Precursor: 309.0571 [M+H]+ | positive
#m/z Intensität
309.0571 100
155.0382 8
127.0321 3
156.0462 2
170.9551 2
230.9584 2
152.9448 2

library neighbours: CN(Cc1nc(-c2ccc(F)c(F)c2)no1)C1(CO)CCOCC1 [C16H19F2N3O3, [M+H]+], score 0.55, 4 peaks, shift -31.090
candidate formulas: C13H13ClN4OS (-0.1 ppm), C12H15Cl2FN2O2 (+1.2 ppm), C9H14FN4O3PS (-3.3 ppm), C10H10F6O4 (+4.9 ppm); 42 CHNOPSFCl formulas within 5 ppm
formula: C13H13ClN4OS
fragments: 155.0382 C5H7N4S+
rdbe: 9
smiles: O=C(CSC1=NNC2=NCCCN21)c1ccc(Cl)cc1
instrument: Orbitrap ID-X
collision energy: NCE 20%
